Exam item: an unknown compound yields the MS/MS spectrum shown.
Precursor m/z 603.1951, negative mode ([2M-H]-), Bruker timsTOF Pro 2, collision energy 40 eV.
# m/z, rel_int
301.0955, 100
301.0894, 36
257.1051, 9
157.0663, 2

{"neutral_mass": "302.1015", "precursor_ion": "C28H27N8O8-", "fragments": "257.1051 C13H13N4O2-", "formula": "C14H14N4O4", "rdbe": "10", "smiles": "O=C(O)C1CN(C(=O)c2ccc(-n3ccnn3)cc2)CCO1"}
